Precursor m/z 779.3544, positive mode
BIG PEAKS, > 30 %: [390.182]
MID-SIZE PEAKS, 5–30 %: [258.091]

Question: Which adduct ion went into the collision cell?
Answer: [2M+H]+
Question: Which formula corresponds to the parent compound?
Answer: C23H23N3O3
Question: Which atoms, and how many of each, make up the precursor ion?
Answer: C46H47N6O6+
Question: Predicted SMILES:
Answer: c1(C(=O)NC(CCC)c2ccccc2)ccc(NC(=O)c2ccc(=O)[nH]c2)cc1
Question: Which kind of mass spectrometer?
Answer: Bruker timsTOF Pro 2
Question: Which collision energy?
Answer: 20 eV
Question: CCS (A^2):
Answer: 277.8
